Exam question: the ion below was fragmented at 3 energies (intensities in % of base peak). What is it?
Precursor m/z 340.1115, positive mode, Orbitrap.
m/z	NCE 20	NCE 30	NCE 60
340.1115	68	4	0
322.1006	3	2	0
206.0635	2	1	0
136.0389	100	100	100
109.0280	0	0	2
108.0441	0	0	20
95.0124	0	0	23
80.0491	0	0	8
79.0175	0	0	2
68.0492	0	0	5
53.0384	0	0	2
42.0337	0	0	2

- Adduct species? [M+H]+
- Peak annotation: 136.0389 C7H6NO2+; 108.0441 C6H6NO+
- Best-fit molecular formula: C18H17N3O2S
- Translate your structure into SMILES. Cc1ccc(-c2nc(NC(=O)c3ccc(=O)n(C)c3)sc2C)cc1
